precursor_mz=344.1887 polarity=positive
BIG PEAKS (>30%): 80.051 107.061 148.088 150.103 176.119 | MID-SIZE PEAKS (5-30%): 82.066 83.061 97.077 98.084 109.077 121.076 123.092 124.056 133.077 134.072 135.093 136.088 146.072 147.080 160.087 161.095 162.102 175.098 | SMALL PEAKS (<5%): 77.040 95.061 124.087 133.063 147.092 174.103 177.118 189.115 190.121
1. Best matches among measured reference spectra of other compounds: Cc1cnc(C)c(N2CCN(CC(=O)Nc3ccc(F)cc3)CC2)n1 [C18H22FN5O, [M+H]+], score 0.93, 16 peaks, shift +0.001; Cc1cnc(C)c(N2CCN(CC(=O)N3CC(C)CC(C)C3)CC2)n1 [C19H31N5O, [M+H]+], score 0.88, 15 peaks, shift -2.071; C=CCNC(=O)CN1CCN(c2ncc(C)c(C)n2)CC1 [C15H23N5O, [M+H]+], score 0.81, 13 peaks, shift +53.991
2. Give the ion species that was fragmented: [M+H]+
3. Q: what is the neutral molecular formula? C18H22FN5O
4. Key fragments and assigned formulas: 124.056 C7H7FN+, 109.077 C6H9N2+, 98.084 C5H10N2+, 97.077 C5H9N2+, 82.066 C5H8N+
5. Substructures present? amide; tertiary amine; benzene ring; piperazine; aryl fluoride
6. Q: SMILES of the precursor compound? Cc1cnc(C)c(N2CCN(CC(=O)Nc3ccccc3F)CC2)n1
7. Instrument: Bruker timsTOF Pro 2
8. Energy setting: 60 eV
9. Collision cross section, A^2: 185.3
